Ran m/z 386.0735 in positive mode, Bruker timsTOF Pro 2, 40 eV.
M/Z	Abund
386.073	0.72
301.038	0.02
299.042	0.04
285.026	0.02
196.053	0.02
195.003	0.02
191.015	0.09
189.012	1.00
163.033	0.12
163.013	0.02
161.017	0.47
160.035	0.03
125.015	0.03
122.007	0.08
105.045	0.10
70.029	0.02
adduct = [M+H]+
formula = C19H16ClN3O2S
smiles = O=C(c1cnc(-c2ccccn2)s1)N1CCOC(c2ccccc2Cl)C1
